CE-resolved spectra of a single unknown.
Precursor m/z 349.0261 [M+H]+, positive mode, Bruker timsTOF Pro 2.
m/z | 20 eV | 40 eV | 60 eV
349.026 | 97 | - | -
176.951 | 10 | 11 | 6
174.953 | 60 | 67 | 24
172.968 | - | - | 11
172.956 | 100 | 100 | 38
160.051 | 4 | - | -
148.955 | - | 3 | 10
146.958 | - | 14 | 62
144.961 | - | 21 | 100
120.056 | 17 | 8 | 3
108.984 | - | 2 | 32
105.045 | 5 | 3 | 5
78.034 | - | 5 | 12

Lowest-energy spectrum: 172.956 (C7H3Cl2O+) on top. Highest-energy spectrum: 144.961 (C6H3Cl2+) on top.
FRAGMENTS	172.956 C7H3Cl2O+; 144.961 C6H3Cl2+; 120.056 C6H6N3+; 108.984 C6H2Cl+; 78.034 C5H4N+
FORMULA	C15H10Cl2N4O2
SMILES	O=C(NCc1nc(-c2ccccn2)no1)c1ccc(Cl)c(Cl)c1
NAME	3,4-dichloro-N-{[3-(pyridin-2-yl)-1,2,4-oxadiazol-5-yl]methyl}benzamide
